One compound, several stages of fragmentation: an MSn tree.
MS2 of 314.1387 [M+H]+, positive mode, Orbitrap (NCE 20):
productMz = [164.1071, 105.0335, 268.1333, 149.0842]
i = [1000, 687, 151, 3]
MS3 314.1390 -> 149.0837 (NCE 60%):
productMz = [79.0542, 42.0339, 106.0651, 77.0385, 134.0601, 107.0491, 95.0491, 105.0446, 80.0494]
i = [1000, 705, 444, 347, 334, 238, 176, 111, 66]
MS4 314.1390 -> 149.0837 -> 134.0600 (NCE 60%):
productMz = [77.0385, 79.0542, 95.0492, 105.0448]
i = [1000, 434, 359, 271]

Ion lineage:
C18H20NO4+ -(C9H9O3)-> C9H11NO+ -(CH3)-> C8H8NO+
- Write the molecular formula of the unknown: C18H19NO4
- Name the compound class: Amino acids, peptides, and analogues
- Suggested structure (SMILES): c1(CC(C(=O)O)N(C)C(=O)c2ccccc2)ccccc1OC
